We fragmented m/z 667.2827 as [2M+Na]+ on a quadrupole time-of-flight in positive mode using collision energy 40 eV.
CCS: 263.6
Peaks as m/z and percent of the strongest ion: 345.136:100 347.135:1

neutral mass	322.1463
formula	C15H22N4O2S
precursor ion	C30H44N8NaO4S2+
